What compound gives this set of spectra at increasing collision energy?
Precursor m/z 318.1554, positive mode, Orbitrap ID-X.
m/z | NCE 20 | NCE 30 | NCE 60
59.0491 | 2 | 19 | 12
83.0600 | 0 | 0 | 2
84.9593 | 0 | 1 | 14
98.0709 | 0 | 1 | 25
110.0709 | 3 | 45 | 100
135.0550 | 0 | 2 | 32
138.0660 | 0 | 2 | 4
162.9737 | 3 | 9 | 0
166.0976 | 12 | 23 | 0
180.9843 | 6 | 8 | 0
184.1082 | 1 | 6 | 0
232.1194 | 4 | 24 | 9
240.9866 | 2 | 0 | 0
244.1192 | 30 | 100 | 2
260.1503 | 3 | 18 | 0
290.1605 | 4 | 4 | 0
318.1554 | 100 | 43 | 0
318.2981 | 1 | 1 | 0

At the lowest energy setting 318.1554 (C15H20N5O3+) is the base peak; at the highest, 110.0709 (C5H8N3+) is.
What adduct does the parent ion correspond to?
[M+H]+
Molecular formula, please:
C15H19N5O3
2D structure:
CCOCC(=O)Nc1cc(C)nn1-c1nc(=O)c2c([nH]1)CCC2
